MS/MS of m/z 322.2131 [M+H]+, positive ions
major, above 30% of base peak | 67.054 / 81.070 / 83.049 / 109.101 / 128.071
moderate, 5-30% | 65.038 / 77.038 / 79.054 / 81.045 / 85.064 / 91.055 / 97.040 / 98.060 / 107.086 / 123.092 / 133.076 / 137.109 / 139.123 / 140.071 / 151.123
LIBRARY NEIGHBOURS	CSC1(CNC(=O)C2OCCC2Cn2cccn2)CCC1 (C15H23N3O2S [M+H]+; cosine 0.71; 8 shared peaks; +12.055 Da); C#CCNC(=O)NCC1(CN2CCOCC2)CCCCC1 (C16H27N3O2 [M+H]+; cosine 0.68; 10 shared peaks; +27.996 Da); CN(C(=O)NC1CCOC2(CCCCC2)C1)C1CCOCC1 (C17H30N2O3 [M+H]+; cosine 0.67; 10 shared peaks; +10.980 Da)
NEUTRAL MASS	321.2052
CANDIDATE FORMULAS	C14H28FN3O4 (-1.7 ppm), C17H27N3O3 (+1.8 ppm), C12H28ClN7O (+4.5 ppm), C12H25F2N7O (-9.5 ppm); 15 CHNOPSFCl formulas within 10 ppm
FORMULA	C17H27N3O3
PRECURSOR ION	C17H28N3O3+
FRAGMENTS	140.071 C7H10NO2+, 128.071 C6H10NO2+, 109.101 C8H13+, 85.064 C5H9O+, 83.049 C5H7O+, 81.070 C6H9+, 79.054 C6H7+, 67.054 C5H7+
RDBE	6
SMILES	O=C(NCC1(O)CCCCCC1)C1OCCC1Cn1ccnc1
INSTRUMENT	Bruker timsTOF Pro 2
COLLISION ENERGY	60 eV
CCS	180.6
